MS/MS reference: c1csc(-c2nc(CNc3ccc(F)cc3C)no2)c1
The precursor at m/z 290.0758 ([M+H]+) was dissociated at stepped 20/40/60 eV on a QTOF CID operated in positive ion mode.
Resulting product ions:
big peaks [> 30 %]:
110.9902
mid-size peaks [5–30 %]:
82.9950 [C4H3S+] 109.0451 [C7H6F+] 112.9864 136.0560 [C8H7FN+] 163.0668 164.0628 [C8H7FN3+] 290.0759 [C14H13FN3OS+]
